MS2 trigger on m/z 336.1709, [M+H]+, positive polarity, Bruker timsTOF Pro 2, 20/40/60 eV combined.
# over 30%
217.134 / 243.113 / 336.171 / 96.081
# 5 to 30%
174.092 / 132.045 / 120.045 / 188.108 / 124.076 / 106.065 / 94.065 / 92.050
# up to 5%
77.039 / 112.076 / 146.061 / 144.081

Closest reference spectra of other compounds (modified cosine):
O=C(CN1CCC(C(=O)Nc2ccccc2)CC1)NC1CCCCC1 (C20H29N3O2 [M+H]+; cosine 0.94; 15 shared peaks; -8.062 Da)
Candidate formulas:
C20H21N3O2 (+0.7 ppm), C13H21N9S (-1.3 ppm), C13H26FN5S2 (+6.7 ppm), C16H27ClFNO3 (-8.1 ppm); 37 CHNOPSFCl formulas within 10 ppm
What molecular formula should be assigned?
C20H21N3O2
Top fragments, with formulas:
243.113 C14H15N2O2+, 217.134 C13H17N2O+, 174.092 C11H12NO+, 132.045 C8H6NO+, 96.081 C6H10N+
Present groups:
amide, tertiary amine, benzene ring, piperidine
Candidate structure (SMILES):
O=C(Nc1ccccc1)C1CCN(Cc2nc3ccccc3o2)CC1
